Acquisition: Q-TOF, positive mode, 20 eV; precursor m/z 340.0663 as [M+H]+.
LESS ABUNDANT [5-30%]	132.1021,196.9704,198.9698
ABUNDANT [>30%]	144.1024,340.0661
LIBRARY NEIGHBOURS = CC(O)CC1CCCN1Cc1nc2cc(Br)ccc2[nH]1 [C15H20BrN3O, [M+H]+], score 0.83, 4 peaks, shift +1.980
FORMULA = C14H18BrN3O2
NAME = [(2S,4R)-1-[(5-bromo-1H-1,3-benzodiazol-2-yl)methyl]-4-methoxypyrrolidin-2-yl]methanol
SMILES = COC1CC(CO)N(Cc2nc3cc(Br)ccc3[nH]2)C1
